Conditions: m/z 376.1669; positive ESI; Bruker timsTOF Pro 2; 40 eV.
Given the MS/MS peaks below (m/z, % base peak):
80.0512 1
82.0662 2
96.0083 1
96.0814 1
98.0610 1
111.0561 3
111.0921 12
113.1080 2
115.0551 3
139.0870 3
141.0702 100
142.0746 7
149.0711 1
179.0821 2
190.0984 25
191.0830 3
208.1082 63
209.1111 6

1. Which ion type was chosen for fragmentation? [M+H]+
2. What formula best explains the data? C22H21N3O3
3. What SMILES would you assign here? O=C(Cc1cccc2ccccc12)N1CC2CN(C(=O)c3ccon3)CC2C1
